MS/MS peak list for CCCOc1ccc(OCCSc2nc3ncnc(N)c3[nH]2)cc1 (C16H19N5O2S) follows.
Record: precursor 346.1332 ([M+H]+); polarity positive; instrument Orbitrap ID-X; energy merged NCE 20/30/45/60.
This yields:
mzs: [109.0283,110.0361,139.0072,166.0183,167.0261,168.0339,194.0495,346.1330]
intensities: [0.07,0.07,0.06,0.33,0.52,0.09,0.44,1.00]
